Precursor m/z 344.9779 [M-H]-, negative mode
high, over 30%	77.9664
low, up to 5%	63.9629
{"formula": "C12H11ClN2O4S2", "fragments": "77.9664 NO2S-", "groups": "carboxylic acid, sulfonamide, benzene ring, thiazole, aryl chloride", "smiles": "CC(NS(=O)(=O)c1csc(-c2ccc(Cl)cc2)n1)C(=O)O", "instrument": "Bruker timsTOF Pro 2", "collision_energy": "60 eV", "ccs": "175.0"}
